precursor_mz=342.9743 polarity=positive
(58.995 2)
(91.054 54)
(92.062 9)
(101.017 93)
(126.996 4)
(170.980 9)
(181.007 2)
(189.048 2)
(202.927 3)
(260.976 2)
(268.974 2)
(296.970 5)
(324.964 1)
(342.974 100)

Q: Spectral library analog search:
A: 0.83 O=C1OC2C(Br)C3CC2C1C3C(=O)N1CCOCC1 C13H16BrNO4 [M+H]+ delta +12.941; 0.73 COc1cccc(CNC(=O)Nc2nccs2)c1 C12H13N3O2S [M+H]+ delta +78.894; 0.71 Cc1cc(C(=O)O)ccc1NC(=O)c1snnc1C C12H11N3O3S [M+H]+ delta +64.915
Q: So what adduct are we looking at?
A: [M+H]+
Q: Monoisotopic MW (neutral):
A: 341.9674
Q: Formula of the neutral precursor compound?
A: C12H11BrN2O3S
Q: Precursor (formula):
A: C12H12BrN2O3S+
Q: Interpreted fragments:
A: 296.970 C11H10BrN2OS+, 170.980 C7H8Br+, 101.017 C3H5N2S+, 92.062 C7H8+, 91.054 C7H7+
Q: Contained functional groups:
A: lactone, amide, thiazole
Q: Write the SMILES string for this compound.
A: O=C(Nc1nccs1)C1C2CC3C(OC(=O)C31)C2Br
Q: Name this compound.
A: 6-bromo-2-oxo-N-(1,3-thiazol-2-yl)hexahydro-2H-3,5-methanocyclopenta[b]furan-7-carboxamide
Q: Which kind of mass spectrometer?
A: Orbitrap ID-X
Q: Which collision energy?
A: NCE 20/45/60 merged
